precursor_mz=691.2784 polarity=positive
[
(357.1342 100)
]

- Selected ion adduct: [2M+Na]+
- Neutral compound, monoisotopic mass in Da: 334.1441
- Which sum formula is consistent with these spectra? C16H19FN4O3
- What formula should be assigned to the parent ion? C32H38F2N8NaO6+
- Which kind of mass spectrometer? Bruker timsTOF Pro 2
- CE: 40 eV
- CCS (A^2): 248.1
